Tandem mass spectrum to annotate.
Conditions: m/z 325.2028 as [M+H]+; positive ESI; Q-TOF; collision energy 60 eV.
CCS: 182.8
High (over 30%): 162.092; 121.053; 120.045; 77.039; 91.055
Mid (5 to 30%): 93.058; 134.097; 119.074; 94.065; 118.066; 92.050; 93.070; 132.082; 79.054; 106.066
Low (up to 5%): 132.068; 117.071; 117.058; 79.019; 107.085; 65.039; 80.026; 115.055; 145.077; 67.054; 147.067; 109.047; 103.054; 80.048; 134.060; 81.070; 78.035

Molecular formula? C19H24N4O. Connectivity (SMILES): C1CC1n1c(C)cc(C(=O)NC(c2nccc(C)n2)C2CC2)c1C.
